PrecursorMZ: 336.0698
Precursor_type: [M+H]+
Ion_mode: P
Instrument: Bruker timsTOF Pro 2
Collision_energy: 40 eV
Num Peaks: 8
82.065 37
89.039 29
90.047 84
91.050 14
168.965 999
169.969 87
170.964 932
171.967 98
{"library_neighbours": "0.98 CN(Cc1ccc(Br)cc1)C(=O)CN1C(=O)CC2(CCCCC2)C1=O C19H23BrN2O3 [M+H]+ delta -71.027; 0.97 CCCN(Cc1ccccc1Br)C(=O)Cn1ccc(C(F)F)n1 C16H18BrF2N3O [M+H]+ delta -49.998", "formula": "C15H18BrN3O", "fragments": "168.965 C7H6Br+, 90.047 C7H6+, 82.065 C5H8N+", "smiles": "Cc1noc(C2CCN(Cc3ccccc3Br)CC2)n1"}
